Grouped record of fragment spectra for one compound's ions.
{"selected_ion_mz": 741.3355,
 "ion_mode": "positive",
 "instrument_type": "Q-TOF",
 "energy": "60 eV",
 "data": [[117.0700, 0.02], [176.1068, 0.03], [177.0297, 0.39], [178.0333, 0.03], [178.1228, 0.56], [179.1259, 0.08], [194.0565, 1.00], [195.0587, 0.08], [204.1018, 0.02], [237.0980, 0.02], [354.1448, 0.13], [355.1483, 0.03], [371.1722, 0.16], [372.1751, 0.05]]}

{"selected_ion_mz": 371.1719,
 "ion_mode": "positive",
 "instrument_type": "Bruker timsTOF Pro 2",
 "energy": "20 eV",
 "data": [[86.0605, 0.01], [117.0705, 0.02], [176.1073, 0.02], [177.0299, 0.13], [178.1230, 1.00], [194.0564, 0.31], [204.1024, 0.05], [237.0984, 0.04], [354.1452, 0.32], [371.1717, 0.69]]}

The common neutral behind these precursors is 370.1641 from 741.3355 as [2M+H]+; 370.1646 from 371.1719 as [M+H]+.
Q: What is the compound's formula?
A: C19H22N4O4
Q: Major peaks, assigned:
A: from the [M+H]+ precursor, 354.1452 C19H20N3O4+, 204.1024 C12H14NO2+, 194.0564 C8H8N3O3+, 178.1230 C11H16NO+, 177.0299 C8H5N2O3+
Q: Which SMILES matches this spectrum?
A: COc1ncc(NC(=O)N2CCOCC2Cc2ccccc2)cc1C(N)=O
Q: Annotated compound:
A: 3-benzyl-N-(5-carbamoyl-6-methoxypyridin-3-yl)morpholine-4-carboxamide
